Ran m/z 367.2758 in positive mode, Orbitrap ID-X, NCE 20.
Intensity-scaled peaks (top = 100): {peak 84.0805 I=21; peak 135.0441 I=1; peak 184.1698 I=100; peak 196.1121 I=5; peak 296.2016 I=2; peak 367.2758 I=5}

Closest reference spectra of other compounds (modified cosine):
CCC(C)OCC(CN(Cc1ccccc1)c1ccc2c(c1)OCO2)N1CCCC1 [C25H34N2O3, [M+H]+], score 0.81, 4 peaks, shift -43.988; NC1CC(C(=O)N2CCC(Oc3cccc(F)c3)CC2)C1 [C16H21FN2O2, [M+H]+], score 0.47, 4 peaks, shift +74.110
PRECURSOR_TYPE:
[M+H]+
Formula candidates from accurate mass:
C23H39ClO (-1.1 ppm), C16H36ClFN6 (+3.1 ppm), C19H40FO3P (-3.8 ppm), C24H34N2O (+3.8 ppm); 11 CHNOPSFCl formulas within 5 ppm
What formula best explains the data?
C24H34N2O
Peak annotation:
196.1121 C14H14N+; 184.1698 C11H22NO+; 84.0805 C5H10N+
Ring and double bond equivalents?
9
Which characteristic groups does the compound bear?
tertiary amine; aniline nitrogen; benzene ring; pyrrolidine
SMILES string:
CC(C)COCC(CN(Cc1ccccc1)c1ccccc1)N1CCCC1
Any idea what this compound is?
bepridil
